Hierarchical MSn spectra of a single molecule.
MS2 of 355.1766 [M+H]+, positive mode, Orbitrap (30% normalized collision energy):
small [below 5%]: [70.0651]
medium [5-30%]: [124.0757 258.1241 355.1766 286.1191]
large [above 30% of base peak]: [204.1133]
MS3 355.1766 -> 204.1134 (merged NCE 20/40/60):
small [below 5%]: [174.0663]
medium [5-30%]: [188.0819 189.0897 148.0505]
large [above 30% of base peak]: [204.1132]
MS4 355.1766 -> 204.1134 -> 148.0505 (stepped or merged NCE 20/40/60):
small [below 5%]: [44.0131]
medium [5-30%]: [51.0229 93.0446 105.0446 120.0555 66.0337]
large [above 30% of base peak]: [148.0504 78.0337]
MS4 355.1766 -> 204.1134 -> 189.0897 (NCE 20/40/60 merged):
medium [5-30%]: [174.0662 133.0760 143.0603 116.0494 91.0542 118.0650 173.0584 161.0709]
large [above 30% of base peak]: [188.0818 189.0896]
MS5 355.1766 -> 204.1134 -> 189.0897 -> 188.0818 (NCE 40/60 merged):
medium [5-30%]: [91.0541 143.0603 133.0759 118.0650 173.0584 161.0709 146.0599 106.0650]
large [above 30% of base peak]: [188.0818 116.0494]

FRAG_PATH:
C19H23N4O3+ -(C8H9NO2)-> C11H14N3O+ -(C4H8)-> C7H6N3O+
C19H23N4O3+ -(C8H9NO2)-> C11H14N3O+ -(CH3)-> C10H11N3O+ -(H)-> C10H10N3O+
1. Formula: C19H22N4O3
2. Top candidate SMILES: c1(=O)[nH]c2c(cc1-c1noc(C3CC(=O)N(C4CC4)C3)n1)CCCC2C
